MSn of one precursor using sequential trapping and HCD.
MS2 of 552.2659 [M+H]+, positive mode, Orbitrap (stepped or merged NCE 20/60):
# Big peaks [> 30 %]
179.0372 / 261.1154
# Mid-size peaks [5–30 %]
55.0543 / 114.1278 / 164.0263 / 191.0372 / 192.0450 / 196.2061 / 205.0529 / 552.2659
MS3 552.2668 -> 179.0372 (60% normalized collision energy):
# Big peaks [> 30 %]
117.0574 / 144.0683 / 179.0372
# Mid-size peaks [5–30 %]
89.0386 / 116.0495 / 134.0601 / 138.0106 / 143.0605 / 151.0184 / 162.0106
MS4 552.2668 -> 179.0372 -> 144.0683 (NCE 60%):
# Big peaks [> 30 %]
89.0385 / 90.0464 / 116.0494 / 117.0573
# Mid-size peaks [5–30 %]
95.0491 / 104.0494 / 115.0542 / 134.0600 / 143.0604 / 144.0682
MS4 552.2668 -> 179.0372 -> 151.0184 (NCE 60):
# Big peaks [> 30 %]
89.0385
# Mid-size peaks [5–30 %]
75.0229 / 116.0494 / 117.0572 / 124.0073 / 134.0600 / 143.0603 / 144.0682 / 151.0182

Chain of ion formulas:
C31H40Cl2N5+ -(C22H32ClN3)-> C9H8ClN2+ -(Cl)-> C9H8N2+
C31H40Cl2N5+ -(C22H32ClN3)-> C9H8ClN2+ -(CH2N)-> C8H6ClN+
Which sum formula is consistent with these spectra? C31H39Cl2N5. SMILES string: CN(CCCCCCNc1ccnc2cc(Cl)ccc12)CCCCCCNc1ccnc2cc(Cl)ccc12.
